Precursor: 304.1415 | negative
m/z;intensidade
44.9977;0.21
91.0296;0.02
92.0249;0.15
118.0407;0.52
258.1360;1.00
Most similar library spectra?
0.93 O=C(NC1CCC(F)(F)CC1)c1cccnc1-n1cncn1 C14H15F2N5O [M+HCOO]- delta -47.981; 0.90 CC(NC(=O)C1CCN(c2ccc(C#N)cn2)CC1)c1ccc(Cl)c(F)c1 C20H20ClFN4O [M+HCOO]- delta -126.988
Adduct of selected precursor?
[M+HCOO]-
Mass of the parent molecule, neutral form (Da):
259.1433
Neutral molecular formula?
C13H17N5O
Major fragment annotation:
258.1360 C13H16N5O-; 118.0407 C6H4N3-
What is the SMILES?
CC1NCCCC1NC(=O)c1cnc2nccn2c1
Which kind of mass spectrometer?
Orbitrap ID-X
Collision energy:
merged NCE 15/20/60
